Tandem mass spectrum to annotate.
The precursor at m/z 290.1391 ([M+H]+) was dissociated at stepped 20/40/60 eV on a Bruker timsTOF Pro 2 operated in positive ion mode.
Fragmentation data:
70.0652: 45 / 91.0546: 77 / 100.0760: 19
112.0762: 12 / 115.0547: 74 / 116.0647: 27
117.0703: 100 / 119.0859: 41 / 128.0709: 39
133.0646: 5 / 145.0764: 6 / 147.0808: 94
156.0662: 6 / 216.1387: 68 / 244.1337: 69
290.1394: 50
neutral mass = 289.1314
fragments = 147.0808 C10H11O+, 117.0703 C9H9+, 91.0546 C7H7+
diagnostic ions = 91.0546 = benzyl/tropylium; 70.0652 = pyrrolinium (proline/pyrrolidine immonium)
formula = C16H19NO4
rdbe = 8
smiles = O=C(O)C1CCCN1C(=O)COc1ccc2c(c1)CCC2
